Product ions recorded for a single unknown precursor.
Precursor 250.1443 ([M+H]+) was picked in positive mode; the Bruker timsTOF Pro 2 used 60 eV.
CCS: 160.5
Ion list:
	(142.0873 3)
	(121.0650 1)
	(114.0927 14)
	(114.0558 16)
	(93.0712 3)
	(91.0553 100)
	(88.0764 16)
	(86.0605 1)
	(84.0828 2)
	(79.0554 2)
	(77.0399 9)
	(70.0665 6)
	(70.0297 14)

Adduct [M+H]+ -> M = 250.1443 - 1.0073 = 249.1370 Da
Tolerance 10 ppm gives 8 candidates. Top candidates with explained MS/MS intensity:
C14H19NO3 +2.1 ppm, 100%
C11H20FNO4 -2.5 ppm, 46%
C12H16FN5 -7.8 ppm, 90%
C7H16FN7O2 +8.3 ppm, 46%
Fragment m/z 114.0558 (C5H8NO2+) is derivable from C14H19NO3 only; C12H16FN5 lacks the atoms for it.
Most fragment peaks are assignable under C14H19NO3, so it is kept (+2.1 ppm, RDBE 6).
Major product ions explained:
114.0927 C6H12NO+, loss of C8H8O2
114.0558 C5H8NO2+, loss of C9H12O
91.0553 C7H7+, loss of C7H13NO3
88.0764 C4H10NO+, loss of C10H10O2
77.0399 C6H5+, loss of C8H15NO3; phenyl
70.0665 C4H8N+, loss of C10H12O3
70.0297 C3H4NO+, loss of C11H16O2
Fragment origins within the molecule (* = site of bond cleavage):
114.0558 *C(=O)N1CCOCC1
91.0553 *c1ccc(C)cc1
88.0764 *N1CCOCC1
77.0399 *c1ccc(*)cc1
ID: Cc1ccc(OCCC(=O)N2CCOCC2)cc1  FORMULA: C14H19NO3
